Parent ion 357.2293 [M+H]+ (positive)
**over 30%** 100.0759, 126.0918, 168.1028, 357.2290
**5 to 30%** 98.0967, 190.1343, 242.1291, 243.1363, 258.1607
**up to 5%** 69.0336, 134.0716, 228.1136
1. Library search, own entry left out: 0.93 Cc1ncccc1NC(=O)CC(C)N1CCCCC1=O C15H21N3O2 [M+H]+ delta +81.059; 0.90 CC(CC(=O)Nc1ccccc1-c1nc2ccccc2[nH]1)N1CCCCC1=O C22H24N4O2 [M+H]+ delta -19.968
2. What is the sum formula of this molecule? C20H28N4O2
3. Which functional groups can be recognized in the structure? amide, lactam, benzene ring, imidazole
4. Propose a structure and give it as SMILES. CC(CC(=O)Nc1ccc2[nH]c(C(C)(C)C)nc2c1)N1CCCCC1=O
5. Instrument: Bruker timsTOF Pro 2
6. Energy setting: 20/40/60 eV combined
7. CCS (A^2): 199.4
